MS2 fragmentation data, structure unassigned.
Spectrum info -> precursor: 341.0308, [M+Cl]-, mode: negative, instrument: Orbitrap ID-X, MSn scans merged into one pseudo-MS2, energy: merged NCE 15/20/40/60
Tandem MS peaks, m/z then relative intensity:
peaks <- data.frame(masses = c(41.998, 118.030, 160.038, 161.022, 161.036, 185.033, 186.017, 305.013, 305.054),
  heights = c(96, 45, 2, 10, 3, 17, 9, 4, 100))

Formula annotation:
C15H9F3N2O2
Which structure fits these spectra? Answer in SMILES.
O=c1[nH]c2ccccc2c(=O)n1-c1cccc(C(F)(F)F)c1
